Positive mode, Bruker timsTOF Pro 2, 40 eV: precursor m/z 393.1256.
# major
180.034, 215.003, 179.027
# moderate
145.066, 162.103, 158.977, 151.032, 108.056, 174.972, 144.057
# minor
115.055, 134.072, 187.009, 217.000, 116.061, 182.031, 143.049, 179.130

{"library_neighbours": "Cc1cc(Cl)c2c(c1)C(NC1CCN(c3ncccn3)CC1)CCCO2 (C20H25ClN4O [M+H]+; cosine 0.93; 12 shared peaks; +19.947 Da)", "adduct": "[M+H]+", "candidate_formulas": "C13H28O9S2 (+2.2 ppm), C19H22Cl2N4O (+3.2 ppm), C17H23F2O6P (-4.4 ppm), C16H26Cl2N4OS (-5.4 ppm), C17H15F3N6O2 (-6.5 ppm); 162 CHNOPSFCl formulas within 10 ppm", "formula": "C19H22Cl2N4O", "fragments": "215.003 C10H9Cl2O+; 179.027 C10H8ClO+; 145.066 C10H9O+", "smiles": "Clc1ccc2c(c1Cl)OCCCC2NC1CCN(c2ncccn2)CC1", "name": "N-(8,9-dichloro-2,3,4,5-tetrahydro-1-benzoxepin-5-yl)-1-(pyrimidin-2-yl)piperidin-4-amine"}
